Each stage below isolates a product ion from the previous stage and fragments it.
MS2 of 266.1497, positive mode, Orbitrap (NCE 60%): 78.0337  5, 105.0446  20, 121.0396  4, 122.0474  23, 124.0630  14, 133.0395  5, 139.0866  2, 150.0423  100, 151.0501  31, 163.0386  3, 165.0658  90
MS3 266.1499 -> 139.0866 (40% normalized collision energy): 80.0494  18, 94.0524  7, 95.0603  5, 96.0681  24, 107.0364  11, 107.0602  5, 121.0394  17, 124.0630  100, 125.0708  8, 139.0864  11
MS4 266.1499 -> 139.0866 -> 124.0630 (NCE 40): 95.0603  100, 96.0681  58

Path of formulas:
C13H20N3O3+ -(C6H9NO2)-> C7H11N2O+ -(CH3)-> C6H8N2O+
Q: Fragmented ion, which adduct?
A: [M+H]+
Q: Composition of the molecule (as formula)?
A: C13H19N3O3
Q: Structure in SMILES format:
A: COc1ccc(NC(=O)NCC2CCCO2)c(C)n1
